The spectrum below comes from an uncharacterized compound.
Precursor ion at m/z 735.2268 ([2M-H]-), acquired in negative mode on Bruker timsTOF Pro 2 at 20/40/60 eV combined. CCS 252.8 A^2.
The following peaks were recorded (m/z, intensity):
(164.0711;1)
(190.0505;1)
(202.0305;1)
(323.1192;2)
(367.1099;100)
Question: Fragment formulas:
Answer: 367.1099 C20H16FN2O4-
Question: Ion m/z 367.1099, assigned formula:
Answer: C20H16FN2O4-
Question: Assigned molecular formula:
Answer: C20H17FN2O4
Question: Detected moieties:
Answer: carboxylic acid; amide; benzene ring; aryl fluoride
Question: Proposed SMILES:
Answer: O=C(O)CCc1ccc(NC(=O)Cc2coc(-c3ccc(F)cc3)n2)cc1
